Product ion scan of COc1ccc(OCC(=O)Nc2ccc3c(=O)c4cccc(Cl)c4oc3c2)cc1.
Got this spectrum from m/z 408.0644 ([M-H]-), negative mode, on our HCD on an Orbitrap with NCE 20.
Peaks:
INTENSE (> 30 %) at m/z 408.0645 [C22H15ClNO5-].
MODERATE (5–30 %) at m/z 245.0002 350.0586 [C20H13ClNO3-].
FAINT (≤ 5 %) at m/z 284.0116 [C15H7ClNO3-].
